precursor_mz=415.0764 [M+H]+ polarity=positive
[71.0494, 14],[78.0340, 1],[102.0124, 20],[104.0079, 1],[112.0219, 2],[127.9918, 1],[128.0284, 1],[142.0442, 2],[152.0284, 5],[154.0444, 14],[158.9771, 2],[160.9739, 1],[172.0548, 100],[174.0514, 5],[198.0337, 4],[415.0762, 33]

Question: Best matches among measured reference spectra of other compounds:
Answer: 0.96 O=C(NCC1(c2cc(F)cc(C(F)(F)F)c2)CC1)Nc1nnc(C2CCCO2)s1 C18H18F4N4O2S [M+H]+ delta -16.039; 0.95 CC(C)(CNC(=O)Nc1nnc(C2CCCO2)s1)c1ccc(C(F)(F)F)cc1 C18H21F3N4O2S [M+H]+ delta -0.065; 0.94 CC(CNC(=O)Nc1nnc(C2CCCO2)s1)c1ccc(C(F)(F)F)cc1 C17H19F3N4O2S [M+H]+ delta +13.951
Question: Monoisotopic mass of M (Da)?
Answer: 414.0684
Question: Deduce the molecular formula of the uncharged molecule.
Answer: C17H20Cl2N4O2S
Question: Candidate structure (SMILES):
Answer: O=C(NCC(C)(C)c1ccc(Cl)c(Cl)c1)Nc1nnc(C2CCCO2)s1
Question: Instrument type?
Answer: Bruker timsTOF Pro 2
Question: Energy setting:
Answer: 20/40/60 eV combined
Question: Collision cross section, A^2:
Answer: 186.6
